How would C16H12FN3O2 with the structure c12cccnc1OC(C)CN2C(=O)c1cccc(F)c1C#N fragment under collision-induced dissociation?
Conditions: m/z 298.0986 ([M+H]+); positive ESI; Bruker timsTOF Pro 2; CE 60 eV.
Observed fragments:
- low (up to 5%): 94.0293; 176.0515 [C10H7FNO+]; 133.0458; 178.0672 [C10H9FNO+]
- mid (5 to 30%): 95.0367 [C5H5NO+]; 99.0108 [C7HN+]; 138.0361 [C7H5FNO+]; 93.0141 [C6H2F+]
- high (over 30%): 120.0251 [C7H3FN+]; 148.0274 [C7H4N2O2+]; 100.0186 [C7H2N+]
CCS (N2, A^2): 161.8
